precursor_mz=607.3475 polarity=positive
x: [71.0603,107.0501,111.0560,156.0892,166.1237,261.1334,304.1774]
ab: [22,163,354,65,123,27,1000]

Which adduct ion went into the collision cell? [2M+H]+
Molecular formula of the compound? C15H21N5O2
Label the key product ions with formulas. 304.1774 C15H22N5O2+, 166.1237 C10H16NO+, 107.0501 C7H7O+
Top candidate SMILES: CC(CCc1ccc(O)cc1)NC(=O)c1cn(CCN)nn1
Instrument: Bruker timsTOF Pro 2
Energy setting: 20/40/60 eV combined
CCS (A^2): 236.7
